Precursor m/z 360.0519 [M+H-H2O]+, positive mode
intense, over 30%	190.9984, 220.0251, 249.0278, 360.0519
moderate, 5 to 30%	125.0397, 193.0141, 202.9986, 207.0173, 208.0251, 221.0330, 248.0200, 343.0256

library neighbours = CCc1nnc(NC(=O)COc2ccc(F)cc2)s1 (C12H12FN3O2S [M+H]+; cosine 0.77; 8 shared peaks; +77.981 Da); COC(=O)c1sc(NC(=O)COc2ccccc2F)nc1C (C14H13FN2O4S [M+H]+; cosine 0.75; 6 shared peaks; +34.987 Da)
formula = C18H16FNO3S2
smiles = OC(CNC(=O)COc1ccccc1F)c1ccc(-c2cccs2)s1
instrument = Orbitrap ID-X
collision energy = NCE 20
